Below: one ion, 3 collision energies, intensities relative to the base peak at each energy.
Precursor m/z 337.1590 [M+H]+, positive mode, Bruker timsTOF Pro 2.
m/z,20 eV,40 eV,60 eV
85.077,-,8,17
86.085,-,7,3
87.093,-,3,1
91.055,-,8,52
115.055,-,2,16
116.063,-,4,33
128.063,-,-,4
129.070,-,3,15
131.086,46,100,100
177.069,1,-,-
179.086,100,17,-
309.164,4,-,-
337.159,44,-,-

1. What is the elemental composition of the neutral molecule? C17H24N2O3S
2. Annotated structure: CCS(=O)(=O)N1CCN(C(=O)Cc2ccc3c(c2)CCC3)CC1
